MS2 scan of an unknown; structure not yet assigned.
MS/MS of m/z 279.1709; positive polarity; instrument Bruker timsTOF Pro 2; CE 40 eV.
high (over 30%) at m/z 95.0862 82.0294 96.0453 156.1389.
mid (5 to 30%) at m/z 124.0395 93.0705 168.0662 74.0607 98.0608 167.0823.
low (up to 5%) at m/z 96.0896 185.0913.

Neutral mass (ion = [M+H]+): 279.1709 - 1.0073 = 278.1636 Da.
Considering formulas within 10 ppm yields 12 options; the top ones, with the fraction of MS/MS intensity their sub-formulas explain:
C8H22N8OS -0.4 ppm, 89%
C15H22N2O3 +2.1 ppm, 98%
C9H23N6O2P +5.8 ppm, 88%
C8H19FN8O2 +7.6 ppm, 88%
C15H22N2O3 accounts for the largest share of fragment intensity and is selected (+2.1 ppm, RDBE 6).
Formulas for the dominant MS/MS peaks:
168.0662 C8H10NO3+, loss of C7H13N
156.1389 C9H18NO+, loss of C6H5NO2
124.0395 C6H6NO2+, loss of C9H17NO
96.0453 C5H6NO+, loss of C10H17NO2
95.0862 C7H11+, loss of C8H12N2O3
93.0705 C7H9+, loss of C8H14N2O3
82.0294 C4H4NO+, loss of C11H19NO2
Putative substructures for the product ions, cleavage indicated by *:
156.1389 *N1CCOC2(CCCCC2)C1
124.0395 *C(=O)Cc1cc(C)no1
96.0453 *Cc1cc(C)no1
95.0862 *CC1(*)CCCCC1
Final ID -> Cc1cc(CC(=O)N2CCOC3(CCCCC3)C2)on1 | C15H22N2O3
